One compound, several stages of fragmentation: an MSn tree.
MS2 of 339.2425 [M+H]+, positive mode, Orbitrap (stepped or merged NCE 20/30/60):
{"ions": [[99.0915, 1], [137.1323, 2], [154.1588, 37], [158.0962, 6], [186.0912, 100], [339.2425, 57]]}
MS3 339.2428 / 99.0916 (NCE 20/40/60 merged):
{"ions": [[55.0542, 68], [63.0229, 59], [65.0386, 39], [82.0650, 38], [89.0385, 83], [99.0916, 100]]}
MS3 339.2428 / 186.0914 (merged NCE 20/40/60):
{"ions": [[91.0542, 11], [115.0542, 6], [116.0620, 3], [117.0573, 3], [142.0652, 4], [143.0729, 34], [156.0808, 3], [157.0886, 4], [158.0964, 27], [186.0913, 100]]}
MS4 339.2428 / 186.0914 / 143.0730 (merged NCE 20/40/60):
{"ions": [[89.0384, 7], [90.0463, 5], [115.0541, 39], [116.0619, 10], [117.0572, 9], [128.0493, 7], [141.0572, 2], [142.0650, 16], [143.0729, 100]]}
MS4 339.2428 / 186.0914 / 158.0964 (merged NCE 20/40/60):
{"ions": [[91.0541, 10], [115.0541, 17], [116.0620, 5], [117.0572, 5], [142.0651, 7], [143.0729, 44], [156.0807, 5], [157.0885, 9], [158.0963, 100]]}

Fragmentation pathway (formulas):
C22H31N2O+, minus C10H19N gives C12H12NO+, minus C2H3O gives C10H9N+
C22H31N2O+, minus C10H19N gives C12H12NO+, minus CO gives C11H12N+
So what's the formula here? C22H30N2O
Structure, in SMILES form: Cc1[nH]c2c(C)cccc2c(=O)c1CN1CC2(C)CC1CC(C)(C)C2
